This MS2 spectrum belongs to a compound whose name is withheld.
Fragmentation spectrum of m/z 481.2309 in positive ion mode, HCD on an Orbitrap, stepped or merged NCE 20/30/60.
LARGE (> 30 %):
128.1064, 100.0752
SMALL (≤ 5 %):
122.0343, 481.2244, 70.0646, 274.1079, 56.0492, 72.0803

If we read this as [M+H]+, the neutral should be 481.2309 - 1.0073 = 480.2236 Da.
How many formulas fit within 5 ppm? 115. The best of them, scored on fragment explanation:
C25H31F3N2O4 +0.1 ppm, 100%
C23H28N8O4 +0.6 ppm, 100%
C17H34Cl2N10O2 -1.5 ppm, 100%
Equal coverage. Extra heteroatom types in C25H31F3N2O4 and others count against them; C23H28N8O4 stands (+0.6 ppm, RDBE 14).
Key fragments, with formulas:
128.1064 C7H14NO+, loss of C16H15N7O3
122.0343 C5H4N3O+, loss of C18H25N5O3
100.0752 C5H10NO+, loss of C18H19N7O3; methylene-morpholinium
Interpreted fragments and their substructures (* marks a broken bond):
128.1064 *CCCN1CCOCC1
122.0343 *C(=O)c1cnc(N)nc1
100.0752 *CN1CCOCC1
Confirmed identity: Copanlisib, C23H28N8O4, COc1c(OCCCN2CCOCC2)ccc2c3n(c(=NC(=O)c4cnc(N)nc4)nc12)CCN3
Structural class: Benzodiazines
